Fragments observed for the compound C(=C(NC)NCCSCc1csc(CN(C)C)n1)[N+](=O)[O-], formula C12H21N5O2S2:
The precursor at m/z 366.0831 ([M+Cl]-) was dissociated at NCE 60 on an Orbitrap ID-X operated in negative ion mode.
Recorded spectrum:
BIG PEAKS (above 30% of base peak):
142.9864
MID-SIZE PEAKS (5-30%):
187.0364 60.0086
